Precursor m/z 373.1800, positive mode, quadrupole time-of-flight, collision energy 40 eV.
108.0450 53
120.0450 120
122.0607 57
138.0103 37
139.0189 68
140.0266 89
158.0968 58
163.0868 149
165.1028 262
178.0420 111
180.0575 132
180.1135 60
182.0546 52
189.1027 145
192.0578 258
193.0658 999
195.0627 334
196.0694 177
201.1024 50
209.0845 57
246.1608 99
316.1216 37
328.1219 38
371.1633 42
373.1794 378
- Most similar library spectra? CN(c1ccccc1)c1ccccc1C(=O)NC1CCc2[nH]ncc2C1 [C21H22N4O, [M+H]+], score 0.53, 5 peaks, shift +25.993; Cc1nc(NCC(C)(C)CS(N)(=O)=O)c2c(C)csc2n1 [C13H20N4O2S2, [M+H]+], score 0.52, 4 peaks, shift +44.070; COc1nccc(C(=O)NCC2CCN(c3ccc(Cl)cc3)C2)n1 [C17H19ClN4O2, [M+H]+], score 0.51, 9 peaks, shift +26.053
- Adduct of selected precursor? [M+H]+
- Identify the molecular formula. C20H25ClN4O
- Seeing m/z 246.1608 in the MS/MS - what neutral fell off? C6H6ClN
- Give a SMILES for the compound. CN(C)Cc1ccc(C(=O)NC2CCCN(c3ccccc3Cl)C2)cn1
